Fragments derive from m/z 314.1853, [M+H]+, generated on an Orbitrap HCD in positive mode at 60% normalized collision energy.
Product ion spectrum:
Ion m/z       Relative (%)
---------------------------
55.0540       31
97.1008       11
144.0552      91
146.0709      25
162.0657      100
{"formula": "C18H23N3O2", "smiles": "CCOC(=O)c1nc(NC2CCCCCC2)c2ccccc2n1"}
